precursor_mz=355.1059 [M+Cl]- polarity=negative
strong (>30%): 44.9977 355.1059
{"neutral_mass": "320.1372", "formula": "C16H20N2O5", "rdbe": "8", "smiles": "COc1cccc(NC(=O)NCC(C)(O)c2ccco2)c1OC", "instrument": "Orbitrap ID-X", "collision_energy": "merged NCE 15/20/60"}
